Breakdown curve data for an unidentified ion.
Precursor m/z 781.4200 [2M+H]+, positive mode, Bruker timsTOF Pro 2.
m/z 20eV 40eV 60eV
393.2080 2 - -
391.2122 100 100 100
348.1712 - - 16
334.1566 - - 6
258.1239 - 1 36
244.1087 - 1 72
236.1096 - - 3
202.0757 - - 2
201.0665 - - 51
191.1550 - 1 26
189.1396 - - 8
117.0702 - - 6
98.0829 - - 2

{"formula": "C23H26N4O2", "smiles": "COc1ccc(-c2cc(C(=O)N3CCN(C)CC3Cc3ccccc3)[nH]n2)cc1"}
